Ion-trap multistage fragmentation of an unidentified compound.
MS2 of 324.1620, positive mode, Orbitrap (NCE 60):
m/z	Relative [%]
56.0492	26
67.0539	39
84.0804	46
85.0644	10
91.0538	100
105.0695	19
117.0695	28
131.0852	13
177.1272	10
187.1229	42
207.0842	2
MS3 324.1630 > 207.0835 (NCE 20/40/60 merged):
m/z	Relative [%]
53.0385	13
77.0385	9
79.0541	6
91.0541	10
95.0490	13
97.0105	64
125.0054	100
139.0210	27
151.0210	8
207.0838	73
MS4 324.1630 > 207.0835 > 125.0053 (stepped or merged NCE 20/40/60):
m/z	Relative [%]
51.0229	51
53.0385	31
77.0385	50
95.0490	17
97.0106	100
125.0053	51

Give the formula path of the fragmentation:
C17H26NO3S+ -(C5H11NO2)-> C12H15OS+ -(C6H10)-> C6H5OS+
Adduct: [M+H]+
Formula: C17H25NO3S
Smiles: c1cc(C2CCCCC2)ccc1S(=O)(=O)NCC1CCCO1
